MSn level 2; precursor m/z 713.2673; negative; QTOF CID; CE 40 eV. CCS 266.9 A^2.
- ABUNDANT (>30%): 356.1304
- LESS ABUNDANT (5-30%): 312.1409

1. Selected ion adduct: [2M-H]-
2. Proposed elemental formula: C20H20FNO4
3. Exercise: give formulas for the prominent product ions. 356.1304 C20H19FNO4-; 312.1409 C19H19FNO2-
4. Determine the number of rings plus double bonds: 11
5. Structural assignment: c1cc(C2(CNC(=O)c3ccc(C(=O)O)cc3)CCOCC2)ccc1F
